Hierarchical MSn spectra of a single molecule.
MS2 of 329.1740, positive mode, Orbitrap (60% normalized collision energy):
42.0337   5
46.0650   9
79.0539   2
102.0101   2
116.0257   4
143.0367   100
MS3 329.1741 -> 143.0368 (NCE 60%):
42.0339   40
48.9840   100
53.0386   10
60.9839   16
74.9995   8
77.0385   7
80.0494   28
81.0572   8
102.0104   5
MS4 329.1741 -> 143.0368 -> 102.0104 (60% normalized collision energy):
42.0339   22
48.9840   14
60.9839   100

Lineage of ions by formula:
C15H26ClN4O2+ -(C9H18N2O2)-> C6H8ClN2+ -(C2H3N)-> C4H5ClN+
ADDUCT	[M+H]+
FORMULA	C15H25ClN4O2
SMILES	Cc1nn(CC(=O)NC(CC(C)C)C(=O)N(C)C)c(C)c1Cl
